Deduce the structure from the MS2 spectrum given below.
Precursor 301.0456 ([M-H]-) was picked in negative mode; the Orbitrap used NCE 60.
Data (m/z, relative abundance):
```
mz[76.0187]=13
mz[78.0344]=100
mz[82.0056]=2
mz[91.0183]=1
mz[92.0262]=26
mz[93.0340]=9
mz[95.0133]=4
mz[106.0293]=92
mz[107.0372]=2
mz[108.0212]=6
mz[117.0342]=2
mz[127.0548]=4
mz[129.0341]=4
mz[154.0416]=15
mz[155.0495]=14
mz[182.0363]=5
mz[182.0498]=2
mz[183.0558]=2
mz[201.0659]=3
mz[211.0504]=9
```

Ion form [M-H]-; neutral M computed as 301.0456 + 1.0073 = 302.0529.
31 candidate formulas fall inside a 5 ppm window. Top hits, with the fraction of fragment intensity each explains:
C7H13ClF2N6OS +0.2 ppm, 96%
C15H11FN2O2S +1.2 ppm, 99%
C12H12F2N2O3S -2.6 ppm, 97%
C14H10N2O6 -3.3 ppm, 99%
C12H9F3N2O4 +4.8 ppm, 96%
Equal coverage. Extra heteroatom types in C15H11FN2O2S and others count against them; C14H10N2O6 stands (-3.3 ppm, RDBE 11).
Candidate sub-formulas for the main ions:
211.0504 C12H7N2O2-, loss of C2H2O4
108.0212 C6H4O2-, loss of C8H5N2O4
106.0293 C6H4NO-, loss of C8H5NO5
93.0340 C6H5O-, loss of C8H4N2O5
92.0262 C6H4O-, loss of C8H5N2O5
Identity: Olsalazine, C14H10N2O6, structure O=C(O)c1cc(N=Nc2ccc(O)c(C(=O)O)c2)ccc1O.
Isomers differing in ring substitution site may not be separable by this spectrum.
